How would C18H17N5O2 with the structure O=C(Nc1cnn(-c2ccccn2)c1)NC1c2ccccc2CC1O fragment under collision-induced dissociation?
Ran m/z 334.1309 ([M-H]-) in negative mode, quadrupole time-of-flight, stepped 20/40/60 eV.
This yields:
big peaks [> 30 %]: 146.0611 [C9H8NO-]; 174.0559 [C10H8NO2-]
mid-size peaks [5–30 %]: 130.0421; 130.0658 [C9H8N-]; 148.0767 [C9H10NO-]; 156.0453 [C10H6NO-]; 159.0674 [C8H7N4-]; 316.1210 [C18H14N5O-]
Ion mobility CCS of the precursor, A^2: 186.7
